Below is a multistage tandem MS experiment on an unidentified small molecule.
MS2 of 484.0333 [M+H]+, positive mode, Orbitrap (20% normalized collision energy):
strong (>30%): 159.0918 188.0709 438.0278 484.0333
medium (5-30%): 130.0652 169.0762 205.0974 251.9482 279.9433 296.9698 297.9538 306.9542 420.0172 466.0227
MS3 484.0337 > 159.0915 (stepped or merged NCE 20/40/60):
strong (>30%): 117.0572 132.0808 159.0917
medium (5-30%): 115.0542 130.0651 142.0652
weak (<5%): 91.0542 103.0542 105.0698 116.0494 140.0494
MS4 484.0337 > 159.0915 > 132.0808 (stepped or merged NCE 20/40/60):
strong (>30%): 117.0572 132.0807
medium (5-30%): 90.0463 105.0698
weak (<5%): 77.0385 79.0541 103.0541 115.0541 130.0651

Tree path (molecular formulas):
C22H19BrN3O3S+ -(C12H8BrNO3S)-> C10H11N2+ -(CHN)-> C9H10N+
Formula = C22H18BrN3O3S
Smiles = O=C(Cc1csc(-c2cccc(Br)c2)n1)NC(Cc1c[nH]c2ccccc12)C(=O)O
